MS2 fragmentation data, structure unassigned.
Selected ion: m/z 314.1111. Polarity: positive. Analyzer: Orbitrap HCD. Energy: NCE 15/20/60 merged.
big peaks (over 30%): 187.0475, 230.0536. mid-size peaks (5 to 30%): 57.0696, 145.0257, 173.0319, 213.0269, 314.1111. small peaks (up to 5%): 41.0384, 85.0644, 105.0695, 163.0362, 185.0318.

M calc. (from [M+H]+): 314.1111 - 1.0073 = 313.1038 Da
Formula: C14H14F3N3O2, 0.0 ppm, RDBE 8 (one of 25 candidates at 5 ppm).
Assign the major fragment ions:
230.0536 C9H7F3N3O+, loss of C5H8O
213.0269 C9H4F3N2O+, loss of C5H11NO
187.0475 C8H6F3N2+, loss of C6H9NO2
145.0257 C7H4F3+, loss of C7H11N3O2
57.0696 C4H9+, loss of C10H6F3N3O2; butyl cation
Portions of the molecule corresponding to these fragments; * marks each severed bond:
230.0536 *Nc1nnc(-c2ccc(C(F)(F)F)cc2)o1
213.0269 *c1nnc(-c2ccc(C(F)(F)F)cc2)o1
145.0257 *c1ccc(C(F)(F)F)cc1
57.0696 *CCCC
Compound: CCCCC(=O)Nc1nnc(-c2ccc(C(F)(F)F)cc2)o1; Formula: C14H14F3N3O2
